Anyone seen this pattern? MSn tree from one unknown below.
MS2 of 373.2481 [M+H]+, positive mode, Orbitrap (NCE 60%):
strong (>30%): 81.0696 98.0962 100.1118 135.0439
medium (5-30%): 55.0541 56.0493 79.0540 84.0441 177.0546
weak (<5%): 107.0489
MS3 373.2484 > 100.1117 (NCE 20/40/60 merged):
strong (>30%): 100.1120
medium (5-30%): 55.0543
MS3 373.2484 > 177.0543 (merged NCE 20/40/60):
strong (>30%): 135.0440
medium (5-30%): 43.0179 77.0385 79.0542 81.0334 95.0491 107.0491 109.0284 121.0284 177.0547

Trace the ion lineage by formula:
C22H33N2O3+ -(C16H19NO3)-> C6H14N+
C22H33N2O3+ -(C12H24N2)-> C10H9O3+
Question: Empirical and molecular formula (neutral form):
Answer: C22H32N2O3
Question: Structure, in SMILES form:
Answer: CC1CCN(C2CCC(NC(=O)CC3COc4ccccc4O3)CC2)CC1
